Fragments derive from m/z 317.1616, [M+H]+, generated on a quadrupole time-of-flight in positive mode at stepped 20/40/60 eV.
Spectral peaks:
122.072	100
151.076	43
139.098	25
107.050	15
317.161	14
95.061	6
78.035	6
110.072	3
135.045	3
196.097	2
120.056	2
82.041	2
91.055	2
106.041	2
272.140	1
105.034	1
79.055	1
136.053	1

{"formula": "C16H20N4O3", "smiles": "COc1ccc(CC(=O)NC2(c3nnc[nH]3)CCC2)cc1OC"}
